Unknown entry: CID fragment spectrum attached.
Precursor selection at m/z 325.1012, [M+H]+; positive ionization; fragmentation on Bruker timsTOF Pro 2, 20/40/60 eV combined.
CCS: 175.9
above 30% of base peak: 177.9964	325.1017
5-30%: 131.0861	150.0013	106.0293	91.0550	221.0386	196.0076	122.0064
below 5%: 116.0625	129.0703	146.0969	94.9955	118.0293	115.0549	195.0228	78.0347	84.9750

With [M+H]+ as the ion type, we get M = 325.1012 - 1.0073 = 324.0939.
74 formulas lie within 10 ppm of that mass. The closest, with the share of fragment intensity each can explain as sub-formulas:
C15H17FN2O3S -1.4 ppm, 90%
C12H15F3N2O5 +1.9 ppm, 83%
C18H16N2O2S +2.1 ppm, 90%
Tie-break: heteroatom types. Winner C18H16N2O2S (+2.1 ppm, RDBE 12); runner-up C15H17FN2O3S needs more element kinds.
Interpretation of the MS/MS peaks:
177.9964 C8H4NO2S+, loss of C10H13N
150.0013 C7H4NOS+, loss of C11H13NO
131.0861 C10H11+, loss of C8H6N2O2S
122.0064 C6H4NS+, loss of C12H13NO2
91.0550 C7H7+, loss of C11H10N2O2S; benzyl/tropylium
Fragment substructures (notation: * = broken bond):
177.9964 *C(=O)c1csc(-c2ccoc2)n1
150.0013 *c1csc(-c2ccoc2)n1
131.0861 *Cc1ccccc1CC(*)C
Conclusion: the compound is CC1Cc2ccccc2CN1C(=O)c1csc(-c2ccoc2)n1, formula C18H16N2O2S.
